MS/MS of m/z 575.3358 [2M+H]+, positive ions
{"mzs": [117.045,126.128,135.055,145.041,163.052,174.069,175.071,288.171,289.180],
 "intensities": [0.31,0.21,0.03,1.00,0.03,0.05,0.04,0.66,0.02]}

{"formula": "C16H21N3O2", "fragments": "288.171 C16H22N3O2+, 145.041 C8H5N2O+, 117.045 C7H5N2+", "groups": "amide; alcohol; pyridine; piperidine", "smiles": "CCC1(CO)CCN(C(=O)c2ccc3cc[nH]c3n2)CC1", "name": "(4-ethyl-1-{1H-pyrrolo[2,3-b]pyridine-6-carbonyl}piperidin-4-yl)methanol", "instrument": "Bruker timsTOF Pro 2", "collision_energy": "60 eV", "ccs": "238.2"}
